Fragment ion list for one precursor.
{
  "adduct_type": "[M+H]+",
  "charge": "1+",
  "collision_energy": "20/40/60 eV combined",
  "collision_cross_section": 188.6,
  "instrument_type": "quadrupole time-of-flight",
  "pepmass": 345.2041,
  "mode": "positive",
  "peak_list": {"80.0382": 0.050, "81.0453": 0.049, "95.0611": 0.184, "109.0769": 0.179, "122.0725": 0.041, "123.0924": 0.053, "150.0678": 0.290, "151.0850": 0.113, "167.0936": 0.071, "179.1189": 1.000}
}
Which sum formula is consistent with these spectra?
C17H24N6O2
What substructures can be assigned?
amide, aniline nitrogen, pyrazole
Compound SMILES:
CCn1cc(C2OCCCC2NC(=O)c2cnc(N(C)C)cn2)cn1
Identity:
5-(dimethylamino)-N-[(2R,3S)-2-(1-ethyl-1H-pyrazol-4-yl)oxan-3-yl]pyrazine-2-carboxamide
